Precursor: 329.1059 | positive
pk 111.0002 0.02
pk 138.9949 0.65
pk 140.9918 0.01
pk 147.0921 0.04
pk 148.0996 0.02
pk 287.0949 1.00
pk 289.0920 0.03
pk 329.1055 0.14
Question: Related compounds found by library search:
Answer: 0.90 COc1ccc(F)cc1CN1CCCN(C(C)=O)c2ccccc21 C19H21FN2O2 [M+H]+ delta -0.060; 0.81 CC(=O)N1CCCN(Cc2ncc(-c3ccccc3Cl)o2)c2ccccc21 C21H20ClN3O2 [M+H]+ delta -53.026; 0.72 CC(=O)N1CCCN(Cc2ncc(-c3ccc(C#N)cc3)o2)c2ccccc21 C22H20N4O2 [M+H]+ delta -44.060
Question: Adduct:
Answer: [M+H]+
Question: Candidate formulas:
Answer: C18H17ClN2O2 (+2.3 ppm), C14H10F2N8 (-3.1 ppm), C9H10F2N10O2 (+9.1 ppm); 71 CHNOPSFCl formulas within 10 ppm
Question: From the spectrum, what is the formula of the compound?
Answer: C18H17ClN2O2
Question: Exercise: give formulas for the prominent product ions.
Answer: 287.0949 C16H16ClN2O+; 147.0921 C9H11N2+; 138.9949 C7H4ClO+
Question: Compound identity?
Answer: 1-[5-(3-chlorobenzoyl)-2,3,4,5-tetrahydro-1H-1,5-benzodiazepin-1-yl]ethan-1-one
Question: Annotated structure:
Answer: CC(=O)N1CCCN(C(=O)c2cccc(Cl)c2)c2ccccc21
Question: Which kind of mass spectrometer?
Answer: Bruker timsTOF Pro 2
Question: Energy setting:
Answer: 20 eV
Question: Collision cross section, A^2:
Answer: 173.1
